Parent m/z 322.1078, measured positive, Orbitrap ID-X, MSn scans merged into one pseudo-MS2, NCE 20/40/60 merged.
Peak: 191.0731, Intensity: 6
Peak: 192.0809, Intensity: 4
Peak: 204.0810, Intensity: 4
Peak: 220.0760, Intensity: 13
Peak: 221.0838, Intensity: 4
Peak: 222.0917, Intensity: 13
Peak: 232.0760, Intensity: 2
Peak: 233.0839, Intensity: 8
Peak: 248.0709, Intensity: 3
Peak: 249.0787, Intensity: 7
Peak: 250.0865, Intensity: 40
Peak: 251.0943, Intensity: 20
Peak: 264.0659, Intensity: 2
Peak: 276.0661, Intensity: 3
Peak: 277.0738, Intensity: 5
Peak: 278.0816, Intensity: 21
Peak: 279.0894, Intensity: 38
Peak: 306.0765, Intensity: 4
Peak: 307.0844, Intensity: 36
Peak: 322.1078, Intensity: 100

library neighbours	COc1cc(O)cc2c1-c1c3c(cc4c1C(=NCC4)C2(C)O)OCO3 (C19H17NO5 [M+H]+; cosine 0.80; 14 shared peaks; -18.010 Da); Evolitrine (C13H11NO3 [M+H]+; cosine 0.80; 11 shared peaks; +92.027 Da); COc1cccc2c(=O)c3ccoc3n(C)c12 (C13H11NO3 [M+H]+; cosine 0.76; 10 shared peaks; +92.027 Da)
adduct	[M]+
formula	C19H16NO4+
fragments	307.0844 C18H13NO4+; 279.0894 C17H13NO3+; 278.0816 C17H12NO3+; 251.0943 C16H13NO2+; 250.0865 C16H12NO2+
smiles	COc1cc2c(cc1O)CC[n+]1cc3c4c(ccc3cc1-2)OCO4
name	Groenlandicine
